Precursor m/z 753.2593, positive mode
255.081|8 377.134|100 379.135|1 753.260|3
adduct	[2M+H]+
formula	C19H21FN2O3S
instrument	Bruker timsTOF Pro 2
collision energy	20 eV
ccs	263.9
